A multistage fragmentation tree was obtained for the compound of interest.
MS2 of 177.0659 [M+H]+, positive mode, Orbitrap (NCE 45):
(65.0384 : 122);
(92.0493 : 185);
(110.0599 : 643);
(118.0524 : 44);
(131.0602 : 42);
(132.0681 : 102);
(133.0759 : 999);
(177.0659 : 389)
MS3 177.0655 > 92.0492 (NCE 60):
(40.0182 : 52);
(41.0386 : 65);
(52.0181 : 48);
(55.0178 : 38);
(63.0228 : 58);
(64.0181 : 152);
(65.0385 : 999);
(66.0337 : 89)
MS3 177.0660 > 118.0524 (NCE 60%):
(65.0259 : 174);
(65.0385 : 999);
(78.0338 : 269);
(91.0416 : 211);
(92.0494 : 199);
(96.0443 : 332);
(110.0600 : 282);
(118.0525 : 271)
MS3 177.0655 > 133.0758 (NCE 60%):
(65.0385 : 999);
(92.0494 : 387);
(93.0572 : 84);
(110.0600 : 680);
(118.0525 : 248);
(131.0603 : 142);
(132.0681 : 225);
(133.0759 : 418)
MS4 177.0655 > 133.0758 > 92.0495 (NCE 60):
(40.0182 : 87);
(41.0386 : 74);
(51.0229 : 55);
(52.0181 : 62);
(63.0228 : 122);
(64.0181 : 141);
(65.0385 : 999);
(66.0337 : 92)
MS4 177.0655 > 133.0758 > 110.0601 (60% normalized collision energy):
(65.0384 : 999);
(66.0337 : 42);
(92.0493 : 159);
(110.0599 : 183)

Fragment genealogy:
C9H9N2O2+ -(C2H3O2)-> C7H6N2+
C9H9N2O2+ -(CO2)-> C8H9N2+ -(C2H3N)-> C6H6N+
Q: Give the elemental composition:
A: C9H8N2O2
Q: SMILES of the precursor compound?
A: Cc1ccn2c(C(=O)O)cnc2c1
